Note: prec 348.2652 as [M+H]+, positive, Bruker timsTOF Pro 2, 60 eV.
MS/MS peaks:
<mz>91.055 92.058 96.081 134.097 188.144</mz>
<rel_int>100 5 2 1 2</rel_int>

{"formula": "C20H33N3O2", "name": "1-[(1-benzylpiperidin-3-yl)methyl]-3-(1-hydroxy-2,3-dimethylbutan-2-yl)urea", "smiles": "CC(C)C(C)(CO)NC(=O)NCC1CCCN(Cc2ccccc2)C1"}
